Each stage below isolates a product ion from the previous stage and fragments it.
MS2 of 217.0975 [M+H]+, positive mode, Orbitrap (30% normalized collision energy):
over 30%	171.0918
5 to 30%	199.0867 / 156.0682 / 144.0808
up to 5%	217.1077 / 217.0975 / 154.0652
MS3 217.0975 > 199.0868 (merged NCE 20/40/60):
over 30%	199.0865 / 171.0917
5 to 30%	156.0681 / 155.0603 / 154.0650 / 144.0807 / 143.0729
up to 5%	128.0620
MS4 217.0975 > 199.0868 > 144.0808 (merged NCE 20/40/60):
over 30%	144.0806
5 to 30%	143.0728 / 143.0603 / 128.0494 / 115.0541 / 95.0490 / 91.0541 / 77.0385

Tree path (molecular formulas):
C12H13N2O2+ -(H2O)-> C12H11N2O+ -(C2HNO)-> C10H10N+
- Formula: C12H12N2O2
- Structure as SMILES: Cn1nc(C2CC2C(=O)O)c2ccccc21
